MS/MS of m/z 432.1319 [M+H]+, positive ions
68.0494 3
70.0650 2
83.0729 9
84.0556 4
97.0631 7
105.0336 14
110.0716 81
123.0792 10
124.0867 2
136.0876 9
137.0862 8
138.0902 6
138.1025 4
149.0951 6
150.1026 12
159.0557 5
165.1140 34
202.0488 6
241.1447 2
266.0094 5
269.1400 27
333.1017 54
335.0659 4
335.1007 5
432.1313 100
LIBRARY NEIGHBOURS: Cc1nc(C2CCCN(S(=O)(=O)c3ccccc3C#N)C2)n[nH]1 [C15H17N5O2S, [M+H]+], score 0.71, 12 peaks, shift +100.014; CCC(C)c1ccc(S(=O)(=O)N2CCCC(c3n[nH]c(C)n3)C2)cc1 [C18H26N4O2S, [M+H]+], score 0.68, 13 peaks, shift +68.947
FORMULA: C17H20F3N5O3S
FRAGMENTS: 333.1017 C15H17N4O3S+, 165.1140 C8H13N4+, 150.1026 C8H12N3+, 110.0716 C5H8N3+, 105.0336 C7H5O+
SMILES: Cc1nc(C2CCCN(S(=O)(=O)c3ccc(C(=O)NCC(F)(F)F)cc3)C2)n[nH]1
INSTRUMENT: Bruker timsTOF Pro 2
COLLISION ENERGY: 40 eV
CCS: 203.9
